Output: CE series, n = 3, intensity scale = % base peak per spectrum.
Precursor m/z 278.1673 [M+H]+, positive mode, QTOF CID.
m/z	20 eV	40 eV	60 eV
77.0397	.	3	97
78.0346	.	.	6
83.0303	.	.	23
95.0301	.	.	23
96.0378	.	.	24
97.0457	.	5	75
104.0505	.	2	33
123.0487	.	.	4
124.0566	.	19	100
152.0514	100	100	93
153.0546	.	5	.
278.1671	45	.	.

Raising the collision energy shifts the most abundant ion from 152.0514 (C8H7FNO+) to 124.0566 (C7H7FN+).
formula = C15H20FN3O
smiles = CNc1ccc(C(=O)N2CCCC3CNCC32)cc1F
name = 4-[(4aS,7aS)-octahydro-1H-pyrrolo[3,4-b]pyridine-1-carbonyl]-2-fluoro-N-methylaniline
